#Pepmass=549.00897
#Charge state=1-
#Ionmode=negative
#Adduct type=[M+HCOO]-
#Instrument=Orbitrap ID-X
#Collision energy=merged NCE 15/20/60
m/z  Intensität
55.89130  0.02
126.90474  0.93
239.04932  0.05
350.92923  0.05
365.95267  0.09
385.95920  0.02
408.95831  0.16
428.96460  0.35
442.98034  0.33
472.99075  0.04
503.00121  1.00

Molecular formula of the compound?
C17H15F2IN4O4
Resolved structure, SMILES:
Cn1c(=O)c(F)c(Nc2ccc(I)cc2F)c2c(=O)n(CC(O)CO)cnc21
